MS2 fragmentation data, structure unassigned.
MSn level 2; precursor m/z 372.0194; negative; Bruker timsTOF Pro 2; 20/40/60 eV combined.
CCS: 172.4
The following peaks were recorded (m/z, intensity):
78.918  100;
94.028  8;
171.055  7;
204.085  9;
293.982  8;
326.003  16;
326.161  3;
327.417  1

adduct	[M+HCOO]-
neutral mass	327.0219
precursor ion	C13H15BrN3O5-
fragments	171.055 C10H7N2O-, 94.028 C5H4NO-, 78.918 Br-
diagnostic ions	78.918 = bromide
formula	C12H14BrN3O3
groups	amide, methoxy, pyridine, pyrrolidine, aryl bromide
smiles	C1(C(N)=O)CC(OC)CN1C(=O)c1cncc(Br)c1
